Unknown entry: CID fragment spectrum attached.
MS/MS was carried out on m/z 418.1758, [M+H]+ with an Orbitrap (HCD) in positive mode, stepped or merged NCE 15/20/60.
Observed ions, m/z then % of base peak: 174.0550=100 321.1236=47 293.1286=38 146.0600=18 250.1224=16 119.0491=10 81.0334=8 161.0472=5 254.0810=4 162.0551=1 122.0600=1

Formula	C24H23N3O4
Smiles	COc1ccc2cc(C(=O)NC(Cc3ccccc3)C(=O)NCc3ccco3)[nH]c2c1
